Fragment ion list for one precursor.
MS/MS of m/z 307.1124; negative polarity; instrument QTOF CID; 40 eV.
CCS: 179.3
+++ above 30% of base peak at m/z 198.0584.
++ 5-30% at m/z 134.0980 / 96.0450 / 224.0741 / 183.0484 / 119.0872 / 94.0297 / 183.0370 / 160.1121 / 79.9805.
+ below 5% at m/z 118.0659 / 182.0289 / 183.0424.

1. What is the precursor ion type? [M-H]-
2. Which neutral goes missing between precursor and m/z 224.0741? C4H5NO
3. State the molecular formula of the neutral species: C15H20N2O3S
4. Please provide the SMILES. C(C)(C)c1ccc(S(=O)(=O)NCCC(=O)NCC#C)cc1
